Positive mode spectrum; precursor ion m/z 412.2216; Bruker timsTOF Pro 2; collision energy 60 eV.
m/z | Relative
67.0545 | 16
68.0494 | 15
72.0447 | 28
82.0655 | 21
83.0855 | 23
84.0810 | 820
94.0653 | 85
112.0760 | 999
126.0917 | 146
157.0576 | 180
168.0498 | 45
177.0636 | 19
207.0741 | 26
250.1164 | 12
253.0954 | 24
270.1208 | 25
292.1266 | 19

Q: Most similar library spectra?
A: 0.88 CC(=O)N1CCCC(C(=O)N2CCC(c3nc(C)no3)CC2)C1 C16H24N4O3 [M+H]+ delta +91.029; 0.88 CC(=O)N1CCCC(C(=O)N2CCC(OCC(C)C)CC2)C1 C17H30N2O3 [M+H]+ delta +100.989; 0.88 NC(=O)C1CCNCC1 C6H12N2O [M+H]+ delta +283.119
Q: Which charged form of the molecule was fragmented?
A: [M+H]+
Q: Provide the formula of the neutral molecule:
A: C21H28F3N3O2
Q: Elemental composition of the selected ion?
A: C21H29F3N3O2+
Q: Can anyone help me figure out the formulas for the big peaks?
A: 168.0498 C8H6F2N2+, 157.0576 C7H7F2N2+, 126.0917 C7H12NO+, 112.0760 C6H10NO+, 94.0653 C6H8N+, 84.0810 C5H10N+
Q: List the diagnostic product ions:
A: 84.0810 = tetrahydropyridinium (piperidine type)
Q: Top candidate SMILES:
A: CC(=O)N1CCC(C(=O)Nc2cc(C(F)(F)F)ccc2NC2CCCCC2)CC1
